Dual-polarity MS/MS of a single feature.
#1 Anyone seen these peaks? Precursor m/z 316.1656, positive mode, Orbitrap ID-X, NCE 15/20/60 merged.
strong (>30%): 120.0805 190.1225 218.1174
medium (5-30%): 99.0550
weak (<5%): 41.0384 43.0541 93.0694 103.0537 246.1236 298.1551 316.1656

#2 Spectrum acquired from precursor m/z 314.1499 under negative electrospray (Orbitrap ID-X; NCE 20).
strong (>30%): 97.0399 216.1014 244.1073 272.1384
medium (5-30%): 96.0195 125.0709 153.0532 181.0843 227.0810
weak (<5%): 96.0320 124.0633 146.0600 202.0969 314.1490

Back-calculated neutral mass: 315.1583 from 316.1656 as [M+H]+, 315.1572 from 314.1499 as [M-H]-.
Formula	C17H21N3O3
Fragments	from the [M-H]- precursor, 272.1384 C15H18N3O2-; 244.1073 C13H14N3O2-; 216.1014 C13H14NO2-; 181.0843 C8H11N3O2-; 97.0399 C4H5N2O-
Smiles	Cc1cc(NC(=O)C(Cc2ccccc2)NC(=O)C(C)C)no1
